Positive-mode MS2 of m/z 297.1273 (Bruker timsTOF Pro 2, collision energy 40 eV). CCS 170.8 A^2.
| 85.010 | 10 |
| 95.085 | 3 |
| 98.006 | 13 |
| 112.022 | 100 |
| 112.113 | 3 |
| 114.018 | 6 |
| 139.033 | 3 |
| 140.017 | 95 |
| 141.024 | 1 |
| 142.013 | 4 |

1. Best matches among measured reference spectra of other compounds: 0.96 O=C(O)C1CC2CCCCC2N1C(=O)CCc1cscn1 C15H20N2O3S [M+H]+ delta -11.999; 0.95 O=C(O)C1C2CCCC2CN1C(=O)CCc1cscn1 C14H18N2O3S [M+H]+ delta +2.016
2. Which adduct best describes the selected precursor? [M+H]+
3. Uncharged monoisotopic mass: 296.1195
4. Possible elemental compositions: C12H14F2N6O (+1.0 ppm), C14H20N2O3S (+1.9 ppm), C11H18F6O2 (-3.6 ppm), C15H13FN6 (+4.9 ppm), C11H24N2O3S2 (-9.5 ppm); 33 CHNOPSFCl formulas within 10 ppm
5. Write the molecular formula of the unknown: C14H20N2O3S
6. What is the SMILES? CC1CCC(NC(=O)CCc2cscn2)(C(=O)O)CC1
